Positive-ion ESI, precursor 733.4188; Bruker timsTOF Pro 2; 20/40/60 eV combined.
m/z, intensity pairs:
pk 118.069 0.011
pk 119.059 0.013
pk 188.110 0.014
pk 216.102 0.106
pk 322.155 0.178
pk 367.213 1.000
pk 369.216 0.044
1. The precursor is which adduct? [2M+H]+
2. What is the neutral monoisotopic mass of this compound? 366.2056
3. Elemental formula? C21H26N4O2
4. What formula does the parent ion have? C42H53N8O4+
5. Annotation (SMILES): Cc1cc(CN(C)C)cc(NC(=O)C2CC(=O)N(C)C2c2cccnc2)c1
